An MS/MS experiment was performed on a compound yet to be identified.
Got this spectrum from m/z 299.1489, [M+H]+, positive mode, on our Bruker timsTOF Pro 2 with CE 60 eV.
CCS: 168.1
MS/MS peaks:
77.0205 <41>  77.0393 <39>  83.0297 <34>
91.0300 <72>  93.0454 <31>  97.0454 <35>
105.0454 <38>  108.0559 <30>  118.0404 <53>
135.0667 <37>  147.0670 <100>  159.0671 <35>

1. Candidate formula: C14H17F3N4
2. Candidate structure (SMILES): Cc1cc(C#N)nc(N2CCC(C(F)(F)F)C(C)(C)C2)n1
